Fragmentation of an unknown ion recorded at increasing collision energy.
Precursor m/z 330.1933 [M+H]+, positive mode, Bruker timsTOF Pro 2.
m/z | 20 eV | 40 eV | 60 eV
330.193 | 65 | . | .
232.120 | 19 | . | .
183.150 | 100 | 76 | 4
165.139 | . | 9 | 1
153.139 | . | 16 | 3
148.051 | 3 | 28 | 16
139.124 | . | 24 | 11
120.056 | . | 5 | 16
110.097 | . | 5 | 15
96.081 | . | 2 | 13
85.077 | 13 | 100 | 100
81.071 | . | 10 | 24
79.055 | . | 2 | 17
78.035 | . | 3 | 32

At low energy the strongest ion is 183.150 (C10H19N2O+), but at high energy 85.077 (C4H9N2+) outgrows it.
Question: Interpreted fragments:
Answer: 232.120 C11H14N5O+; 183.150 C10H19N2O+; 153.139 C9H17N2+; 148.051 C7H6N3O+; 139.124 C8H15N2+; 120.056 C6H6N3+; 110.097 C7H12N+; 96.081 C6H10N+
Question: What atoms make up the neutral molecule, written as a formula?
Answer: C17H23N5O2
Question: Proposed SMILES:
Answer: c1ccc(-c2noc(CN3CCNCCC34CCOCC4)n2)nc1
